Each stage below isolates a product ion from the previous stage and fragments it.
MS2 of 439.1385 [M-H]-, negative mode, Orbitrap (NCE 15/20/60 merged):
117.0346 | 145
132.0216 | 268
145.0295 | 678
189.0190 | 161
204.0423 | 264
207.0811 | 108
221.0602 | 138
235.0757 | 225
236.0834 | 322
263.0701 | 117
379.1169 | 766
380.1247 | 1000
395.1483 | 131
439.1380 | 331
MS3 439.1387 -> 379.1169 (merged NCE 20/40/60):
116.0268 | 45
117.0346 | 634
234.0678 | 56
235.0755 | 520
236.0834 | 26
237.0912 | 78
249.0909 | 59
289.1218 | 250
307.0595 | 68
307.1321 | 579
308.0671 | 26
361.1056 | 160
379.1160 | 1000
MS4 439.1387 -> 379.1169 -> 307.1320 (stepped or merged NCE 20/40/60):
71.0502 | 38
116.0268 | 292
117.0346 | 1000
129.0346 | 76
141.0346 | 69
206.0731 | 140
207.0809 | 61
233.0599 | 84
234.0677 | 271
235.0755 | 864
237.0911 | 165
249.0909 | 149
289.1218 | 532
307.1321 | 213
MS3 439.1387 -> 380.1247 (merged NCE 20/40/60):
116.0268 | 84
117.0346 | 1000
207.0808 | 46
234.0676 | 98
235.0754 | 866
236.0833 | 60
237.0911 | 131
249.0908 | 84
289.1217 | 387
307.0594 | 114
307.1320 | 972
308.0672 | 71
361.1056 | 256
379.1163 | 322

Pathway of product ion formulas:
C24H23O8- -(C2H4O2)-> C22H19O6- -(C2O3)-> C20H19O3-
C24H23O8- -(C2H3O2)-> C22H20O6-
{"formula": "C24H24O8", "smiles": "C1(=O)OC(Cc2ccc(O)c(CC3OC3(C)C)c2)(C(=O)OC)C(c2ccc(O)cc2)=C1O", "name": "Butyrolactone III", "reported_from": "Aspergillus terreus"}
